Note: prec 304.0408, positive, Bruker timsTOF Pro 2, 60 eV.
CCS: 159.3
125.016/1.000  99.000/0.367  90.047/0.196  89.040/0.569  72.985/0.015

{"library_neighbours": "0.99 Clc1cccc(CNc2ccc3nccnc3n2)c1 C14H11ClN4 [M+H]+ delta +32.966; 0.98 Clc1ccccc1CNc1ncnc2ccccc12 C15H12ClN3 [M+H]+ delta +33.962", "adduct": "[M+H]+", "neutral_mass": "303.0332", "candidate_formulas": "C12H14ClNO4S (+1.0 ppm), C10H10FN3O5S (+3.3 ppm), C11H11FNO6P (+9.0 ppm); 63 CHNOPSFCl formulas within 10 ppm", "formula": "C12H14ClNO4S", "precursor_ion": "C12H15ClNO4S+", "fragments": "125.016 C7H6Cl+; 90.047 C7H6+; 89.040 C7H5+", "smiles": "c1ccc(Cl)c(C)c1S(=O)(=O)N1CCC(C(=O)O)C1"}
